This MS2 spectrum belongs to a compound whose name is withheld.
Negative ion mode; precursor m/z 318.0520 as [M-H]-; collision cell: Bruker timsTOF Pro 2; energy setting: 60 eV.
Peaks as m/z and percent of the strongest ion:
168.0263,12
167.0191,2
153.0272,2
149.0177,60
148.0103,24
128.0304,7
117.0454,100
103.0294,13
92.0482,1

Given [M-H]-, one obtains M = 318.0520 + 1.0073 = 319.0593 Da.
Taking C15H11F2N3OS from the 75 candidates at 10 ppm (+0.6 ppm error, RDBE 11).
Explained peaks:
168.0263 C8H4F2NO-, loss of C7H6N2S
149.0177 C7H5N2S-, loss of C8H5F2NO
148.0103 C7H4N2S-, loss of C8H6F2NO
117.0454 C7H5N2-, loss of C8H5F2NOS
Taken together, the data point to O=C(CSc1ncc2ccccn12)Nc1ccc(F)c(F)c1 (C15H11F2N3OS).
